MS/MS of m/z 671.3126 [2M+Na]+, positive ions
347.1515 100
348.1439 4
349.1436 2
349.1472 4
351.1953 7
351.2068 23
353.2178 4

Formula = C15H24N4O2S
Precursor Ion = C30H48N8NaO4S2+
Fragments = 347.1515 C15H24N4NaO2S+
Instrument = Bruker timsTOF Pro 2
Collision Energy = 20 eV
Ccs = 266.5
